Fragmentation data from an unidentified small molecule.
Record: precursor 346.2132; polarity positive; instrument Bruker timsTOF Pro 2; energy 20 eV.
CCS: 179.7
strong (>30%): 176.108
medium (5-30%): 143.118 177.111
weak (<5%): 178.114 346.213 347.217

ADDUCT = [M+H]+
NEUTRAL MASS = 345.2052
PRECURSOR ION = C19H28N3O3+
FRAGMENTS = 176.108 C11H14NO+, 143.118 C7H15N2O+
FORMULA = C19H27N3O3
RDBE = 8
GROUPS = amide, tertiary amine, benzene ring, piperidine
SMILES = CC(=O)NC1CCCN(C(=O)C2(N(C)C)COc3ccccc3C2)C1
